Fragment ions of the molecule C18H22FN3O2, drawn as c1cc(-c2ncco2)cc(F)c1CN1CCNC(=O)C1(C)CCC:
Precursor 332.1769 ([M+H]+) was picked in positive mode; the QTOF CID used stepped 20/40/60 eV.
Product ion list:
Strong (above 30% of base peak) | 148.056 [C9H7FN+] 176.051 [C10H7FNO+]
Medium (5-30%) | 101.039 121.045 [C8H6F+] 304.183 [C17H23FN3O+] 332.177 [C18H23FN3O2+]
Weak (below 5%) | 75.024 140.108 [C8H14NO+]
CCS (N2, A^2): 180.0
